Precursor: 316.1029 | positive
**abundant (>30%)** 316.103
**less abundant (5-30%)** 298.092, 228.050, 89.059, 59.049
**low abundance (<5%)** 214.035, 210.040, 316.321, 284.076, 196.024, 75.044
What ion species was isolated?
[M+H]+
From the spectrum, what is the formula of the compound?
C13H17NO8
What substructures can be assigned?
carboxylic acid, ester, methoxy, pyridine
Elucidated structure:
COC(Cn1cc(C(=O)O)c(=O)c(OC)c1C(=O)OC)OC
Compound:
1-(2,2-Dimethoxyethyl)-5-methoxy-6-(methoxycarbonyl)-4-oxo-1,4-dihydropyridine-3-carboxylic acid
Instrument:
Orbitrap ID-X
Energy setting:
NCE 20%
